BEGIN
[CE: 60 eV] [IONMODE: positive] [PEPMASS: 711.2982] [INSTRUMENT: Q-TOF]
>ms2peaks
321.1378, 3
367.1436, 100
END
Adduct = [2M+Na]+
Formula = C19H21FN2O3
Smiles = O=C(O)C1CC2CCCCC2N1Cc1coc(-c2cccc(F)c2)n1
